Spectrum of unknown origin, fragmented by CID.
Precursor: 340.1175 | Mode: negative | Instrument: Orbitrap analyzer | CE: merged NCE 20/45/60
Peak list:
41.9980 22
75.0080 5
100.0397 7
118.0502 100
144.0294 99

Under [M-H]-, neutral M equals 340.1175 + 1.0073 = 341.1248 Da.
Against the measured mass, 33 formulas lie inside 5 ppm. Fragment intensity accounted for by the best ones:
C12H16FN7O4 0.0 ppm, 100%
C14H19F4NO4 -0.7 ppm, 100%
C13H20N5O4P -1.5 ppm, 100%
C19H19NO5 -4.5 ppm, 100%
Coverage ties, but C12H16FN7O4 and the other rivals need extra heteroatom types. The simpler C19H19NO5 is right (-4.5 ppm; RDBE 11).
My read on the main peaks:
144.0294 C5H6NO4-, loss of C14H12O
118.0502 C4H8NO3-, loss of C15H10O2
100.0397 C4H6NO2-, loss of C15H12O3
41.9980 CNO-, loss of C18H18O4; cyanate
Substructure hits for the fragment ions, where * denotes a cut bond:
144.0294 *C(=O)NC(COC)C(=O)O
118.0502 *NC(COC)C(=O)O
Hit: Fmoc-O-methyl-D-Ser, C19H19NO5, O=C(O)C(COC)NC(=O)OCC1c2ccccc2-c2ccccc21
